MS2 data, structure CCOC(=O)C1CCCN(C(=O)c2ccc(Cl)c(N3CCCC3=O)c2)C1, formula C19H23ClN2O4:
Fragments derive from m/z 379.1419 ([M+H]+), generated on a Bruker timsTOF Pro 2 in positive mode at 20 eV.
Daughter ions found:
222.032 ... 51 C11H9ClNO2+,
305.106 ... 4 C16H18ClN2O2+,
333.101 ... 59 C17H18ClN2O3+,
379.143 ... 100 C19H24ClN2O4+
CCS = 189.5
